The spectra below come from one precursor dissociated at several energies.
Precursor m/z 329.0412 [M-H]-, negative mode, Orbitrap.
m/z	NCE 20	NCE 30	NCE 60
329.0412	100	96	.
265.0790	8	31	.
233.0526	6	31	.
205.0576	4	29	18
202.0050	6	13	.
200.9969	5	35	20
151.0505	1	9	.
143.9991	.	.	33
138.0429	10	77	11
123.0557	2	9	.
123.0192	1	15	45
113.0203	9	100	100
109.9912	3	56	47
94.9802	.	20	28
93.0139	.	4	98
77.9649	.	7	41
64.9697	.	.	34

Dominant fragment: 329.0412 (C13H11F2N2O4S-) at low energy, 113.0203 (C6H3F2-) at high energy.
Q: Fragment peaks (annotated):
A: 265.0790 C13H11F2N2O2-; 233.0526 C12H7F2N2O-; 205.0576 C11H7F2N2-; 202.0050 C6H6N2O4S-; 200.9969 C6H5N2O4S-; 138.0429 C6H6N2O2-; 113.0203 C6H3F2-; 93.0139 C6H2F-
Q: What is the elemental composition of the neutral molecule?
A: C13H12F2N2O4S
Q: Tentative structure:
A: COC(=O)C1=CN(Cc2cc(F)cc(F)c2)S(=O)(=O)N=C1C
